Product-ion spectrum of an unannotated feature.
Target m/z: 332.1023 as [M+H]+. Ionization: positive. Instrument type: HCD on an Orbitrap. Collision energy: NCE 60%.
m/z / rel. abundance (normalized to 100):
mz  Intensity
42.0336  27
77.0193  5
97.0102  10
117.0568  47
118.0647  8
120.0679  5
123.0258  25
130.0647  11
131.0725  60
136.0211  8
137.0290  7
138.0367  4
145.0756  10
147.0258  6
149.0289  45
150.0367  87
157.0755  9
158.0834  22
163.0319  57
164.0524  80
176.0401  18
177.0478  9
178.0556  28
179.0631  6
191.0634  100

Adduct [M+H]+ -> M = 332.1023 - 1.0073 = 331.0950 Da
36 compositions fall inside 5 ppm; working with C14H16F3N3OS (-4.8 ppm; RDBE 7).
Fragment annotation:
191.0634 C10H11N2S+, loss of C4H6F3NO
178.0556 C9H10N2S+, loss of C5H7F3NO
164.0524 C9H10NS+, loss of C5H7F3N2O
163.0319 C8H7N2S+, loss of C6H10F3NO
150.0367 C8H8NS+, loss of C6H9F3N2O
149.0289 C8H7NS+, loss of C6H10F3N2O
42.0336 C2H4N+, loss of C12H13F3N2OS
Possible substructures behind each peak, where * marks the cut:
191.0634 *CCc1ccc(-c2cnn(C)c2)s1
178.0556 *Cc1ccc(-c2cnn(C)c2)s1
163.0319 *c1ccc(-c2cnn(C)c2)s1
The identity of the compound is Cn1cc(-c2ccc(CCNC(=O)CCC(F)(F)F)s2)cn1, formula C14H16F3N3OS.
